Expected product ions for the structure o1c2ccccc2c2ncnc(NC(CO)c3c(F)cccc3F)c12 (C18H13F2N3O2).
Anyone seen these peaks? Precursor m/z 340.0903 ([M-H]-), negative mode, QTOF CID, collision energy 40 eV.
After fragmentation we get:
93.015 295
113.021 910
142.029 479
169.041 999
263.061 60
269.058 39
270.066 64
290.072 102
